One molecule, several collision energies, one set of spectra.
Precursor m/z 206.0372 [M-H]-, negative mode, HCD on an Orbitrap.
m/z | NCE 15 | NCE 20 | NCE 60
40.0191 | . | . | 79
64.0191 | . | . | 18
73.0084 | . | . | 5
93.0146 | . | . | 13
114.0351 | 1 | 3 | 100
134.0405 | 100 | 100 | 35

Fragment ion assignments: 93.0146 C6H2F-. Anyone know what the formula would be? C9H6FN3O2. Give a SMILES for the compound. O=C(O)c1cnnn1-c1cccc(F)c1.
